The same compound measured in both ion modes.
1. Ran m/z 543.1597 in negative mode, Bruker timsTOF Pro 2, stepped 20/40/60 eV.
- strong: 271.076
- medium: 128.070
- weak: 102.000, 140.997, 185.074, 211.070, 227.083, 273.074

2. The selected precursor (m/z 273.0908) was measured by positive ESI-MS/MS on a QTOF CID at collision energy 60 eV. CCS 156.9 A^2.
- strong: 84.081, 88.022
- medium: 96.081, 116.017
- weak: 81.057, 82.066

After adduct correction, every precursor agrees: 272.0835 from 543.1597 as [2M-H]-, 272.0835 from 273.0908 as [M+H]+.
{"formula": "C11H16N2O4S", "fragments": "from the [2M-H]- precursor, 271.076 C11H15N2O4S-; 128.070 C6H10NO2-", "smiles": "O=C1CSCN1CC(=O)N1CCCC1(C)C(=O)O", "name": "2-methyl-1-[2-(4-oxo-1,3-thiazolidin-3-yl)acetyl]pyrrolidine-2-carboxylic acid"}
